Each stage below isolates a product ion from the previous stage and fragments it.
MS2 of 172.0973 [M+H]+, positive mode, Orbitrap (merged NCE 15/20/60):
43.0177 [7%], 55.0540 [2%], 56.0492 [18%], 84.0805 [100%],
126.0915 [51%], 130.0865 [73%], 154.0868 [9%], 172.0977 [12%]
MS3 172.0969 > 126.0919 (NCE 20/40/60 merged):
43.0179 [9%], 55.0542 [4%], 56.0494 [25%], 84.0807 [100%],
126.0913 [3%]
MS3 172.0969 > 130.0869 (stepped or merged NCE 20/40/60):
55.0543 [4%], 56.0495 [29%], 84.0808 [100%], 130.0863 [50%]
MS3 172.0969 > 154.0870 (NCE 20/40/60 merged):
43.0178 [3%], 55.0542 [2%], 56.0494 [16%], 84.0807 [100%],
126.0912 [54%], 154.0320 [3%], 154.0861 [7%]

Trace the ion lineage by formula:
C8H14NO3+ -(CH2O2)-> C7H12NO+
C8H14NO3+ -(C2H2O)-> C6H12NO2+
C8H14NO3+ -(H2O)-> C8H12NO2+
Q: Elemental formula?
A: C8H13NO3
Q: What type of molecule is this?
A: Organic acids and derivatives / Carboxylic acids and derivatives
Q: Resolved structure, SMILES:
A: CC(=O)N1CCCCC1C(=O)O
